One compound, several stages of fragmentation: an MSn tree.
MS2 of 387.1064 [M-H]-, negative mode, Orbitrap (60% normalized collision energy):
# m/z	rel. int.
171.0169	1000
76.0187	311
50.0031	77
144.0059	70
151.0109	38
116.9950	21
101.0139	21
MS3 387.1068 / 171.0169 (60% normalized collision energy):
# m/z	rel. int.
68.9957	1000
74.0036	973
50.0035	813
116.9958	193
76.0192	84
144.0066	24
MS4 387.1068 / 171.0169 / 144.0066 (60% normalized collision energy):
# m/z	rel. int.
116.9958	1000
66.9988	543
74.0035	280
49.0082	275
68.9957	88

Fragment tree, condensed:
C19H14F3N4O2-, minus C12H12N2O2 gives C7H2F3N2-, minus CHN gives C6HF3N-
Q: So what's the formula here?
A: C19H15F3N4O2
Q: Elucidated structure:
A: c1(NC(=O)c2cnc(C(F)(F)F)c(C#N)c2)cccc(CN2CCCC2=O)c1
